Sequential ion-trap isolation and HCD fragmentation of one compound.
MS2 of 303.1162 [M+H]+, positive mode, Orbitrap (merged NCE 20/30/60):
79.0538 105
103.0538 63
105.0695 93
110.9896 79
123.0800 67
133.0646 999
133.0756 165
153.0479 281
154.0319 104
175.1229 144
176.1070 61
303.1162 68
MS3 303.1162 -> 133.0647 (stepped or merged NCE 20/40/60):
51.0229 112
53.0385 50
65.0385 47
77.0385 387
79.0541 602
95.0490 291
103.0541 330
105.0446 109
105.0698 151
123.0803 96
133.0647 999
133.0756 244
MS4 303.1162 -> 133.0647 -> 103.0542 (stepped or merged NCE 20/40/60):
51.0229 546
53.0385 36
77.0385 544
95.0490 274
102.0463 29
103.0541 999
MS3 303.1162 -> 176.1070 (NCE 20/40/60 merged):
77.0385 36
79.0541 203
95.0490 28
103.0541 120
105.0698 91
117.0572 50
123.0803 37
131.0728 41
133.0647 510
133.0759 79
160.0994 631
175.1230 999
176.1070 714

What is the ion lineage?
C16H19N2O2S+ -(C7H10N2OS)-> C9H9O+ -(CH2O)-> C8H7+
C16H19N2O2S+ -(C5H5NOS)-> C11H14NO+
{"formula": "C16H18N2O2S", "smiles": "CCc1ccc(C(=O)NCCNC(=O)c2cccs2)cc1", "name": "N-(2-{[(4-ethylphenyl)carbonyl]amino}ethyl)thiophene-2-carboxamide"}
